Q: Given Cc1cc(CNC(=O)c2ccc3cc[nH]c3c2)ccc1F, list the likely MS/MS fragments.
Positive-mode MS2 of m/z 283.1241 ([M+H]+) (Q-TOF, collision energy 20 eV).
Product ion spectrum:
283.125 41 [C17H16FN2O+] / 144.045 34 [C9H6NO+] / 123.061 100 [C8H8F+] / 118.066 7 [C8H8N+]
Ion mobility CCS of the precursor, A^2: 170.3
